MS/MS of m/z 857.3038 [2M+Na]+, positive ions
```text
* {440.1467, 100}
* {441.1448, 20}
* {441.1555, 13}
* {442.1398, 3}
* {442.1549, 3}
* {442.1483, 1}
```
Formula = C18H23N7O3S
Rdbe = 11
Instrument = Bruker timsTOF Pro 2
Collision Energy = stepped 20/40/60 eV
